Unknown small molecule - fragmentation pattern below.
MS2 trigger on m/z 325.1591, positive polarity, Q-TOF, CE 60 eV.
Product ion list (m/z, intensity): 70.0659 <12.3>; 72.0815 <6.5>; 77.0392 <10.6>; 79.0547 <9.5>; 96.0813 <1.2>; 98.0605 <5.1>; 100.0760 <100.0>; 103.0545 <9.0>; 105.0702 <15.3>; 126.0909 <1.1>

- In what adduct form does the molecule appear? [M+H]+
- Theoretical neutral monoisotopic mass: 324.1508
- Report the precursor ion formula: C16H25N2O3S+
- Dominant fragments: 105.0702 C8H9+, 100.0760 C5H10NO+, 70.0659 C4H8N+
- Deduce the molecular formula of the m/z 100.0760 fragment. C5H10NO+
- What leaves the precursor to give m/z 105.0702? C8H16N2O3S
- Which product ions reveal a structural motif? 100.0760 = methylene-morpholinium, 77.0392 = phenyl
- Which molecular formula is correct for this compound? C16H24N2O3S
- Unsaturation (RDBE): 6
- Groups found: tertiary amine, sulfonamide, benzene ring, morpholine
- Give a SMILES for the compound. O1CCN(CC2CN(S(=O)(=O)c3ccccc3CC)C2)CC1
- Assigned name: 4-{[1-(2-ethylbenzenesulfonyl)azetidin-3-yl]methyl}morpholine
